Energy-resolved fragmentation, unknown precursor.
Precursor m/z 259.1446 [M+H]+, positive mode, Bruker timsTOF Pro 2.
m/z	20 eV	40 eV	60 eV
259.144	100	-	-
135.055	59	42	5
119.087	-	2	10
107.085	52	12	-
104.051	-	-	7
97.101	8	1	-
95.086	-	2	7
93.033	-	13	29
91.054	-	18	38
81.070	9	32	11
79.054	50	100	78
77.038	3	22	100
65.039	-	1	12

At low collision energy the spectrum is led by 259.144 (C15H19N2O2+); at high energy, 77.038 (C6H5+) takes over.
FORMULA: C15H18N2O2
NAME: 4-[5-(2-cyclopentylethyl)-1,2,4-oxadiazol-3-yl]phenol
SMILES: C1CCC(CCc2nc(-c3ccc(O)cc3)no2)C1
